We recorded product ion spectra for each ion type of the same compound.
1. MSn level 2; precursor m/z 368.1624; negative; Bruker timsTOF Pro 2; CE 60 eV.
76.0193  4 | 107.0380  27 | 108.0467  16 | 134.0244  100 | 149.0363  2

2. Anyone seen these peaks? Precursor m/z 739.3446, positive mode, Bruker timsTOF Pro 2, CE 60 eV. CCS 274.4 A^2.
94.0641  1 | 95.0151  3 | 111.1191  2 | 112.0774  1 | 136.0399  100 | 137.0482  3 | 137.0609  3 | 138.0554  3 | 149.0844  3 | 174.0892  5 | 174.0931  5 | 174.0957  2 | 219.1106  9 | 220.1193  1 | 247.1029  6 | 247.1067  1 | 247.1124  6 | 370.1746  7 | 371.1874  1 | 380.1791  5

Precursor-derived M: 369.1697 from 368.1624 as [M-H]-, 369.1687 from 739.3446 as [2M+H]+.
FORMULA	C20H23N3O4
FRAGMENTS	from the [2M+H]+ precursor, 370.1746 C20H24N3O4+; 174.0931 C11H12NO+; 138.0554 C7H8NO2+; 136.0399 C7H6NO2+
NAME	N-(2-methoxyphenyl)-1-(6-methoxypyridine-3-carbonyl)piperidine-4-carboxamide
SMILES	COc1ccc(C(=O)N2CCC(C(=O)Nc3ccccc3OC)CC2)cn1
